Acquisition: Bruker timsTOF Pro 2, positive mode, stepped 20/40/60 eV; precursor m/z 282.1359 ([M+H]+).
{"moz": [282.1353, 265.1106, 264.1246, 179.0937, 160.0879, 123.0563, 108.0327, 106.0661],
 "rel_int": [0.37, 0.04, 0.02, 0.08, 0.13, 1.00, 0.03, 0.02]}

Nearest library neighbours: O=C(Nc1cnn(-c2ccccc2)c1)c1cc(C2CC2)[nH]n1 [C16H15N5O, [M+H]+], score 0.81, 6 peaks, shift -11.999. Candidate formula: C15H15N5O. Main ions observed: 265.1106 C15H13N4O+, 160.0879 C9H10N3+, 123.0563 C6H7N2O+. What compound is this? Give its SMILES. CCc1cc(C(=O)Nc2cnn(-c3ccccc3)c2)[nH]n1. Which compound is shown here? 3-ethyl-N-(1-phenyl-1H-pyrazol-4-yl)-1H-pyrazole-5-carboxamide.
